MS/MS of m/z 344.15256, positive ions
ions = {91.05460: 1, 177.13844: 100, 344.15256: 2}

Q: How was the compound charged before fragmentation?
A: [M+H]+
Q: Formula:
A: C19H22ClN3O
Q: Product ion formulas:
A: 177.13844 C11H17N2+
Q: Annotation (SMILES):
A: O=C(NCc1ccc(Cl)cc1)N1CCN(Cc2ccccc2)CC1
Q: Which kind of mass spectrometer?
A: Orbitrap ID-X
Q: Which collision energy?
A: NCE 15
